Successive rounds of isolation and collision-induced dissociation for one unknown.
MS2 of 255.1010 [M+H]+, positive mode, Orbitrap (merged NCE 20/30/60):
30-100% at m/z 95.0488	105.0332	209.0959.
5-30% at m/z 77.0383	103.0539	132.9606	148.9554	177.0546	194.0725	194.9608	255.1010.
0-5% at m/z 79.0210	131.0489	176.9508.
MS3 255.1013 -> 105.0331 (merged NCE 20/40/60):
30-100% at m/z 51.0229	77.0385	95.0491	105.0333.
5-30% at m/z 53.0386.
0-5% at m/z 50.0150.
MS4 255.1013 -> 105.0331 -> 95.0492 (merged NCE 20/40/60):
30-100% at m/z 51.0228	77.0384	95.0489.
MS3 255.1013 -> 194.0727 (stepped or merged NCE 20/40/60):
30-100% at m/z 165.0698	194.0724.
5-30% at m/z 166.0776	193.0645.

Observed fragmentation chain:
C16H15O3+ -(C9H10O2)-> C7H5O+
C16H15O3+ -(C2H5O2)-> C14H10O+
- Formula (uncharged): C16H14O3
- Give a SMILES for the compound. c1(C(=O)c2cccc(C(C)C(=O)O)c2)ccccc1
